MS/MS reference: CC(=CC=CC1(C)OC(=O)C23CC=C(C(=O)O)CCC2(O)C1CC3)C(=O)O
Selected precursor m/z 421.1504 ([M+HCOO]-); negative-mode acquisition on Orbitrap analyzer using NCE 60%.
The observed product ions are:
    109.065[100]
    153.055[22]
    121.102[17]
    94.042[14]
    121.065[12]
    177.091[11]
    225.164[11]
    93.034[9]
    107.050[8]
    44.998[7]
    149.096[7]
    99.044[6]
    137.060[6]
    165.055[6]
    67.055[6]
    154.063[5]
